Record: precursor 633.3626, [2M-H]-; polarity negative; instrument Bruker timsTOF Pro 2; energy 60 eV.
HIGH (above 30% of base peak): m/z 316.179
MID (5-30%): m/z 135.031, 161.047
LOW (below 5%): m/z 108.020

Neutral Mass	317.1852
Formula	C16H23N5O2
Rdbe	8
Smiles	CC(NC(=O)CC1CCCCC1C)c1nnc2c(=O)[nH]ccn12
